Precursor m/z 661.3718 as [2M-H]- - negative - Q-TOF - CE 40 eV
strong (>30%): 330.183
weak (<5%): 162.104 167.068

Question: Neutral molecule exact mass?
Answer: 331.1896
Question: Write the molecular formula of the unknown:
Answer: C18H25N3O3
Question: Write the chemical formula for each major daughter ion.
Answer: 330.183 C18H24N3O3-
Question: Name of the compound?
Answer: 2-(1-{2-oxo-2-[4-(pyridin-2-yl)piperazin-1-yl]ethyl}cyclopentyl)acetic acid
Question: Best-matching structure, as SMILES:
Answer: O=C(O)CC1(CC(=O)N2CCN(c3ccccn3)CC2)CCCC1
